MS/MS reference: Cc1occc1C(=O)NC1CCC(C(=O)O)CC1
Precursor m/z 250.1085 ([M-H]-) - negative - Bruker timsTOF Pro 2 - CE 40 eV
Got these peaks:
strong (>30%): 81.0349 [C5H5O-] 124.0399 [C6H6NO2-] 124.0762 [C7H10NO-] 142.0865 [C7H12NO2-] 250.1092 [C13H16NO4-]
medium (5-30%): 123.0318 [C6H5NO2-] 168.0659 [C8H10NO3-] 206.1181 [C12H16NO2-]
weak (<5%): 96.0451 [C5H6NO-] 178.1229 [C11H16NO-] 204.1031 [C12H14NO2-] 232.0973 [C13H14NO3-]
CCS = 160.2
